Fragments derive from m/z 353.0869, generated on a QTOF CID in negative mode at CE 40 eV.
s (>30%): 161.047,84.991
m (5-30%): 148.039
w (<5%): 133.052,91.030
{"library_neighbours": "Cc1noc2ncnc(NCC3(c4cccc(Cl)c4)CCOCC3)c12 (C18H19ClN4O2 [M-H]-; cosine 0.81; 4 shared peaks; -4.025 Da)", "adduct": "[M-H]-", "neutral_mass": "354.0940", "formula": "C15H13F3N4O3", "fragments": "161.047 C7H5N4O-; 148.039 C8H6NO2-; 84.991 CF3O-", "smiles": "Cc1noc2ncnc(NC(CO)c3ccccc3OC(F)(F)F)c12", "name": "2-({3-methyl-[1,2]oxazolo[5,4-d]pyrimidin-4-yl}amino)-2-[2-(trifluoromethoxy)phenyl]ethan-1-ol"}
